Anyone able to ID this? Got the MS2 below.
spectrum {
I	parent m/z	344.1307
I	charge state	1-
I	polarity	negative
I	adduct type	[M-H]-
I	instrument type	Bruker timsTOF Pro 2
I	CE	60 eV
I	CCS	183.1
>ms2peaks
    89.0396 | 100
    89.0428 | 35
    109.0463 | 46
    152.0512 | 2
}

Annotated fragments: 109.0463 C7H6F-; 89.0396 C7H5-. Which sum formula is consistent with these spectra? C19H20FNO4. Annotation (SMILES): Fc1cccc(C(=O)NC(C)(CC(=O)O)c2cccc(OC)c2)c1C. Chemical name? 3-[(3-fluoro-2-methylphenyl)formamido]-3-(3-methoxyphenyl)butanoic acid.
